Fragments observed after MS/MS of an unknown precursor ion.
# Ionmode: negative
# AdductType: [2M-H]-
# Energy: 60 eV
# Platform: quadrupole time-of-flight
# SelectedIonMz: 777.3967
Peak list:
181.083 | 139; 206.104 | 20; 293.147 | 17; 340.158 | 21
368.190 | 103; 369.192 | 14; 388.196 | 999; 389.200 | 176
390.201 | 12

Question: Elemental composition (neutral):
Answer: C20H25F2N5O
Question: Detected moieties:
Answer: amide; tertiary amine; benzene ring; piperazine; aryl fluoride
Question: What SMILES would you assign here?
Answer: Cc1nc(CN2CCN(C(=O)C3(c4cc(F)cc(F)c4)CCCC3)CC2)n[nH]1
